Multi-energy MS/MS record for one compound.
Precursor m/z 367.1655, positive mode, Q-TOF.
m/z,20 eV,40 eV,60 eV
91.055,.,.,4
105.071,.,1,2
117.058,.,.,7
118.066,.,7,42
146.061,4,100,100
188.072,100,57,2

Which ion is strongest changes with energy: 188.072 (C11H10NO2+) at the low end, 146.061 (C9H8NO+) at the high end.
{"adduct": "[M+H]+", "formula": "C21H22N2O4", "smiles": "CC(=O)N1CCc2cc(C(=O)N(CCc3ccccc3)CC(=O)O)ccc21"}
